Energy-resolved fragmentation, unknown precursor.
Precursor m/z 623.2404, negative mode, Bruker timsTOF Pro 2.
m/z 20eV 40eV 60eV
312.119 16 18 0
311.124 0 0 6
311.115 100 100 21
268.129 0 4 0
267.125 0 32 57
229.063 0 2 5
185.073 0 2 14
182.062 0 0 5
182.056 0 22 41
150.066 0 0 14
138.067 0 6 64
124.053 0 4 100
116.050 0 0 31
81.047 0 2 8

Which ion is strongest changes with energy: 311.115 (C16H15N4O3-) at the low end, 124.053 (C5H6N3O-) at the high end.
Adduct: [2M-H]-
Fragments: 311.115 C16H15N4O3-, 267.125 C15H15N4O-, 185.073 C11H9N2O-, 182.056 C7H8N3O3-, 150.066 C7H8N3O-, 138.067 C6H8N3O-, 124.053 C5H6N3O-, 116.050 C8H6N-
Formula: C16H16N4O3
Smiles: Cc1cc(C(=O)NC(Cc2c[nH]c3ccccc23)C(=O)O)n[nH]1
